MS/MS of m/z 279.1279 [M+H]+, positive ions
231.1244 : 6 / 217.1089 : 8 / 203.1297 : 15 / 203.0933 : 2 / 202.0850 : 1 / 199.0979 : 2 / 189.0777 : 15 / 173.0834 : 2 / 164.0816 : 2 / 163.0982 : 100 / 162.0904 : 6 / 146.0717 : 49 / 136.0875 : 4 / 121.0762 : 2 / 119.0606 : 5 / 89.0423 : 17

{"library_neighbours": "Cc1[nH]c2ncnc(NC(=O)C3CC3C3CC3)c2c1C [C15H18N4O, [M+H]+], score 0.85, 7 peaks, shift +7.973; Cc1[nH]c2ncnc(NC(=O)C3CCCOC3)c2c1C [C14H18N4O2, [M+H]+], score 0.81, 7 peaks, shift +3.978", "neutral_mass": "278.1201", "candidate_formulas": "C13H18N4OS (+1.8 ppm), C12H20ClFN2O2 (+3.2 ppm), C10H16F6N2 (-4.1 ppm); 21 CHNOPSFCl formulas within 10 ppm", "formula": "C13H18N4OS", "smiles": "c1(NC(=O)C(CC)SC)ncnc2[nH]c(C)c(C)c12", "instrument": "Bruker timsTOF Pro 2", "collision_energy": "40 eV", "ccs": "161.3"}
